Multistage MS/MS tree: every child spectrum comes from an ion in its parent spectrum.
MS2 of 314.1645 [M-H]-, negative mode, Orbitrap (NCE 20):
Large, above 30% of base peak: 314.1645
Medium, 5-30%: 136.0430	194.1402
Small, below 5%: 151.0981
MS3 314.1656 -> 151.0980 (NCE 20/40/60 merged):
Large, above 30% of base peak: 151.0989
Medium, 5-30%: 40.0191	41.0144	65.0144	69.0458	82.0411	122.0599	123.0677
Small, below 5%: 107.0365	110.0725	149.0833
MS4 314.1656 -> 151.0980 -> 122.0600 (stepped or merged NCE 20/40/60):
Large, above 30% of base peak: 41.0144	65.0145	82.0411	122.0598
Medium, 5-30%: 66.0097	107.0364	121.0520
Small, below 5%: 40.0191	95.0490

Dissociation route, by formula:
C13H24N5O2S- -(C6H13NO2S)-> C7H11N4- -(C2H5)-> C5H6N4-
FORMULA	C13H25N5O2S
SMILES	n1c(NCCNS(=O)(=O)CCCC)cc(NCC)nc1C
